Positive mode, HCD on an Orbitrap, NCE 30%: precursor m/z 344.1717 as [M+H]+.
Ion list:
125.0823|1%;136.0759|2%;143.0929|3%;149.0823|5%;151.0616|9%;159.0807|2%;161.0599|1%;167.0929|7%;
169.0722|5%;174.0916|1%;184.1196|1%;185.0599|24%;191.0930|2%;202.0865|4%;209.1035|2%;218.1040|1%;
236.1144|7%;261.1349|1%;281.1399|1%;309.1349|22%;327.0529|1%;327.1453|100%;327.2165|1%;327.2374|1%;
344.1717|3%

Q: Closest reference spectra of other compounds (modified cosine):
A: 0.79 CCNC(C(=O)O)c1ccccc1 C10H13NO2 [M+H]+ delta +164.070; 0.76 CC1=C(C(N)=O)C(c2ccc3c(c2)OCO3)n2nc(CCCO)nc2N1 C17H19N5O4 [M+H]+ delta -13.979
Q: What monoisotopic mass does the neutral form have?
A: 343.1644
Q: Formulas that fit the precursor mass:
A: C17H21N5O3 (0.0 ppm), C14H30FNO3S2 (-2.0 ppm), C10H27ClN7O2P (-2.4 ppm), C12H21F4N5O2 (+3.7 ppm); 21 CHNOPSFCl formulas within 5 ppm
Q: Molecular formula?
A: C17H21N5O3
Q: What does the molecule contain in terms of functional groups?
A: amide; alcohol; methoxy; benzene ring
Q: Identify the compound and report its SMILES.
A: C(N)(=O)C1=C(C)Nc2nc(CCCO)nn2C1c1ccc(OC)cc1
Q: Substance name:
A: 2-(3-Hydroxypropyl)-7-(4-methoxyphenyl)-5-methyl-4,7-dihydro-[1,2,4]triazolo[1,5-a]pyrimidine-6-carboxamide
